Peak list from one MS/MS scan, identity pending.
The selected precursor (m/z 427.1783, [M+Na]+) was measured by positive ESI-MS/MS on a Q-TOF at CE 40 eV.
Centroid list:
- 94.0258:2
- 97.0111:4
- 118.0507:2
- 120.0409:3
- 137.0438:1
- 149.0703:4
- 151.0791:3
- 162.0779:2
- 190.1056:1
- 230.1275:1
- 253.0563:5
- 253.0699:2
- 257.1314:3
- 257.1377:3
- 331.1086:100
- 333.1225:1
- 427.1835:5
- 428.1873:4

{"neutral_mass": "404.1882", "formula": "C20H28N4O3S", "rdbe": "9", "groups": "amide; sulfonamide; benzene ring; piperazine; pyrazole", "smiles": "Cc1ccc(C)c(S(=O)(=O)N2CCN(C(=O)CCn3nc(C)cc3C)CC2)c1"}
